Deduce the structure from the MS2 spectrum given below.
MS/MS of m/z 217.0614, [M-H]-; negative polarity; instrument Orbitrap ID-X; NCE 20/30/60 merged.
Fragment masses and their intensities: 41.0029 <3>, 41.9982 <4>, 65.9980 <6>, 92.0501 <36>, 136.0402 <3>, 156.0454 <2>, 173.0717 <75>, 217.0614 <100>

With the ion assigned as [M-H]-, the free molecule has mass 217.0614 + 1.0073 = 218.0687.
Mass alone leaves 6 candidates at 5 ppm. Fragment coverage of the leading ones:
C9H12F2N2S -1.1 ppm, 28%
C6H11ClN6O +1.8 ppm, 38%
C11H10N2O3 -2.1 ppm, 100%
C6H10F4N2O2 +3.8 ppm, 5%
m/z 173.0717 cannot arise from C6H11ClN6O, but from C11H10N2O3 it is readily C10H9N2O-.
The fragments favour C11H10N2O3 (-2.1 ppm; RDBE 8).
Taking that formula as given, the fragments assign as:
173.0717 C10H9N2O-, loss of carbon dioxide (CO2)
92.0501 C6H6N-, loss of C5H3NO3
65.9980 C3NO-, loss of C8H9NO2
41.9982 CNO-, loss of C10H9NO2; cyanate
41.0029 C2HO-, loss of C9H8N2O2
What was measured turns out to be CC1=NN(c2ccc(C(=O)O)cc2)C(=O)C1, i.e. C11H10N2O3.
